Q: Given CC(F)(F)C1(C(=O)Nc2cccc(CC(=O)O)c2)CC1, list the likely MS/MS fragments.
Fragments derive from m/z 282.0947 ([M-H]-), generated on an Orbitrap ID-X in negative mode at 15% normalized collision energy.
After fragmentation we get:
238.1042 [100] C13H14F2NO-
282.0942 [19] C14H14F2NO3-
218.0980 [17] C13H13FNO-
270.0941 [10] C13H14F2NO3-
198.0917 [2] C13H12NO-
